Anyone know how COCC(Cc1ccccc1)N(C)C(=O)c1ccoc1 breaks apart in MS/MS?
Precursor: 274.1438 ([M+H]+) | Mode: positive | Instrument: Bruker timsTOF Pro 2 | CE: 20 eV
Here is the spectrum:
91.054 55 C7H7+
95.013 98 C5H3O2+
117.070 122 C9H9+
126.055 65 C6H8NO2+
242.118 999 C15H16NO2+
274.144 34 C16H20NO3+
CCS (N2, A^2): 158.1
